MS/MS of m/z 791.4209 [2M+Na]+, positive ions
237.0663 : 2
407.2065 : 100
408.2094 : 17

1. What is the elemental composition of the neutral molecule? C21H28N4O3
2. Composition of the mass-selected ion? C42H56N8NaO6+
3. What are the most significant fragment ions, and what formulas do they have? 407.2065 C21H28N4NaO3+
4. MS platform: Bruker timsTOF Pro 2
5. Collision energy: 40 eV
6. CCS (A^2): 281.8
